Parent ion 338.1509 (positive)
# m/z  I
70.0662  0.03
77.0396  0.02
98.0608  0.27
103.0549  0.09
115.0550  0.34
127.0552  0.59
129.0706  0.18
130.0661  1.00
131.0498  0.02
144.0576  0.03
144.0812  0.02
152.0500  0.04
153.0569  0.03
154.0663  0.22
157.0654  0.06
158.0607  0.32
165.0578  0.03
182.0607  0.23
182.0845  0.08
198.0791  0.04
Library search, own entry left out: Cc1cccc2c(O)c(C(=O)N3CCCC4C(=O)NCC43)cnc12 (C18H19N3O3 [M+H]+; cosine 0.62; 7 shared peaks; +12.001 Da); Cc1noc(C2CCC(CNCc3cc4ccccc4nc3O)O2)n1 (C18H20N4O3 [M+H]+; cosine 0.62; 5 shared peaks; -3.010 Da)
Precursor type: [M+H]+
Formulas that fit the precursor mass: C11H21ClFN7O2 (+2.1 ppm), C19H19N3O3 (+2.9 ppm), C14H17F2N7O (-7.8 ppm), C9H23N9OS2 (-9.1 ppm), C12H24N3O6P (+9.9 ppm); 49 CHNOPSFCl formulas within 10 ppm
What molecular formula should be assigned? C19H19N3O3
Peak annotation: 127.0552 C10H7+; 115.0550 C9H7+; 98.0608 C5H8NO+
Structurally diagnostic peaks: 77.0396 = phenyl
Double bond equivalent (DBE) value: 12
SMILES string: c1cc(OCc2noc(CC3CCCC(=O)N3)n2)cc2ccccc12
MS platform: Bruker timsTOF Pro 2
Energy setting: 60 eV
CCS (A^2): 172.3
